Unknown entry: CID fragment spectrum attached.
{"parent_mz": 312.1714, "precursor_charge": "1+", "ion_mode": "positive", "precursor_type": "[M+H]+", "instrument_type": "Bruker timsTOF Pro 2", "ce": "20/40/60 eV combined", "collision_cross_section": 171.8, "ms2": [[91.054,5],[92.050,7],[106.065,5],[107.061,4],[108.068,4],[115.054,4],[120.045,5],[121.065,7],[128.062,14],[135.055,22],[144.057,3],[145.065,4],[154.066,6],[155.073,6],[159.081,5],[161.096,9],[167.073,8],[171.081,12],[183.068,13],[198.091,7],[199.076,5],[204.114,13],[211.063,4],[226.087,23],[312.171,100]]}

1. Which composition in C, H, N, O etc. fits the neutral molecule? C18H21N3O2
2. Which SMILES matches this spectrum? O(C)c1ccc(C2CCCN2C(=O)c2ccnc(CN)c2)cc1
3. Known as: 1-{4-[2-(4-methoxyphenyl)pyrrolidine-1-carbonyl]pyridin-2-yl}methanamine
